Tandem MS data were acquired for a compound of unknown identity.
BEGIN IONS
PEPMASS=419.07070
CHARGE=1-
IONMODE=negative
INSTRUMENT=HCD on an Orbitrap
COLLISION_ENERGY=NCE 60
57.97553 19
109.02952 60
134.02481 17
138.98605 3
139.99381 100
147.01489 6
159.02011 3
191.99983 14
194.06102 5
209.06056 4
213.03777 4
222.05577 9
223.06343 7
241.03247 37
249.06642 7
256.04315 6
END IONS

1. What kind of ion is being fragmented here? [M-H]-
2. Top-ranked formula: C22H16N2O5S
3. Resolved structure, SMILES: c1cc(O)c(O)cc1C(=O)Nc1nc(-c2ccc(O)c(O)c2)c(-c2ccccc2)s1
4. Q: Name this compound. COH29
